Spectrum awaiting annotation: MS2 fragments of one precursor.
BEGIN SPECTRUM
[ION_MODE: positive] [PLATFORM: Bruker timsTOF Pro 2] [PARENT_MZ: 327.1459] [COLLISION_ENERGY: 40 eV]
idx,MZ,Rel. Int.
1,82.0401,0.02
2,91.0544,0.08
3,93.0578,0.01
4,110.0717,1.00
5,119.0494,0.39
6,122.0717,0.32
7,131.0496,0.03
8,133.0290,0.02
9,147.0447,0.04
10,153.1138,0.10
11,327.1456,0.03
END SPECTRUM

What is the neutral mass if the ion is [M+H]+? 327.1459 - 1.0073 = 326.1386 Da.
There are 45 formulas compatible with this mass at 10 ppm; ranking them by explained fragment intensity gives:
C10H18N10OS +0.1 ppm, 100%
C14H19FN4O4 -1.3 ppm, 100%
C17H18N4O3 +2.2 ppm, 100%
C15H23N2O4P -2.8 ppm, 100%
Result: C17H18N4O3 (+2.2 ppm, RDBE 11). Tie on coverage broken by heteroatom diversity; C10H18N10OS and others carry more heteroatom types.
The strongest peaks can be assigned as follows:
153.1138 C7H13N4+, loss of C10H6O3
147.0447 C9H7O2+, loss of C8H12N4O
131.0496 C9H7O+, loss of C8H12N4O2
122.0717 C6H8N3+, loss of C11H11NO3
119.0494 C8H7O+, loss of C9H12N4O2
110.0717 C5H8N3+, loss of C12H11NO3
91.0544 C7H7+, loss of C10H12N4O3; benzyl/tropylium
Cleavage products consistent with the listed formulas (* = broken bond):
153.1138 *N(C)Cc1nnc2n1CCC2
147.0447 *C1Cc2ccccc2C(=O)O1
122.0717 *Cc1nnc2n1CCC2
119.0494 *Cc1ccccc1C(*)=O
Record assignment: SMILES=CN(Cc1nnc2n1CCC2)C(=O)C1Cc2ccccc2C(=O)O1; formula=C17H18N4O3
